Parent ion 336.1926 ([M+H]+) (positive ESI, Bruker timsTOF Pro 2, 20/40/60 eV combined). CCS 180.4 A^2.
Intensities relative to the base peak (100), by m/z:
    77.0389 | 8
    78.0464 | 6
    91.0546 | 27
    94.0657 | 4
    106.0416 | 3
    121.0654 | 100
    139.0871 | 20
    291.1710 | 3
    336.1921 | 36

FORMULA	C17H25N3O4
GROUPS	amide; methoxy; tertiary amine; benzene ring; piperidine
SMILES	COc1cccc(COCC(=O)NC2CCN(CC(N)=O)CC2)c1
